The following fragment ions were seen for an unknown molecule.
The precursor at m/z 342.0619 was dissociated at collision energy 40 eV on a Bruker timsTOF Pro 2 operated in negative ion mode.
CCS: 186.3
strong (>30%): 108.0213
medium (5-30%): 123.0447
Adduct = [M-H]-
Neutral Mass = 343.0690
Precursor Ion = C15H14F2NO4S-
Fragments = 123.0447 C7H7O2-; 108.0213 C6H4O2-
Formula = C15H15F2NO4S
Rdbe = 8
Groups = methoxy; sulfonamide; benzene ring; aryl fluoride
Smiles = COc1ccccc1OCCNS(=O)(=O)c1cc(F)cc(F)c1
